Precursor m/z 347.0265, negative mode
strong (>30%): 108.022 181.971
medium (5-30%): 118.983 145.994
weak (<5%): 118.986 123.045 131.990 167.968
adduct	[M-H]-
candidate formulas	C16H13ClN2O3S (+0.7 ppm), C13H8N4O8 (-1.3 ppm), C15H15Cl2FO4 (+1.8 ppm), C10H17FO8S2 (-3.2 ppm), C11H11Cl2FN6O2 (+9.5 ppm); 133 CHNOPSFCl formulas within 10 ppm
formula	C16H13ClN2O3S
smiles	c1cccc(OC)c1OCC(=O)Nc1nc2ccc(Cl)cc2s1
instrument	Bruker timsTOF Pro 2
collision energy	60 eV
ccs	181.4
